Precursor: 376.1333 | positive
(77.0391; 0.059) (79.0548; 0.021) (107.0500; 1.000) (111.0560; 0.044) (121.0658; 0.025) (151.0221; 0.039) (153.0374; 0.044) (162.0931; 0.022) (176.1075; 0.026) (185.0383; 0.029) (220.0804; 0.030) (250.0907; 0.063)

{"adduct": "[M+H]+", "candidate_formulas": "C18H21N3O4S (+2.0 ppm), C23H18FNO3 (-2.8 ppm), C18H24ClF2NOS (+6.7 ppm), C18H18FN3O5 (+7.9 ppm); 102 CHNOPSFCl formulas within 10 ppm", "formula": "C18H21N3O4S", "diagnostic_ions": "77.0391 = phenyl", "smiles": "c1(CN(C(=O)CSCC(=O)Nc2cc(C)on2)C2CC2)cccc(O)c1", "name": "N-cyclopropyl-N-[(3-hydroxyphenyl)methyl]-2-({[(5-methyl-1,2-oxazol-3-yl)carbamoyl]methyl}sulfanyl)acetamide", "instrument": "Bruker timsTOF Pro 2", "collision_energy": "40 eV", "ccs": "180.3"}
